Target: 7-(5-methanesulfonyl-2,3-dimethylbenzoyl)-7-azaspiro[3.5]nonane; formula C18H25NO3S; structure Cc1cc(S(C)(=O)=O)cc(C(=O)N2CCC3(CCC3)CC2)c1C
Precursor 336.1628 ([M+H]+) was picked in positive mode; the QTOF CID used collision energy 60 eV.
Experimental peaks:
DOMINANT (30-100%): m/z 104.0623,105.0701,121.0651,133.0650,183.0479,211.0428
INTERMEDIATE (5-30%): m/z 67.0545,77.0387,78.0463,79.0542,81.0701,91.0546,103.0544,132.0571,160.0768,257.1767
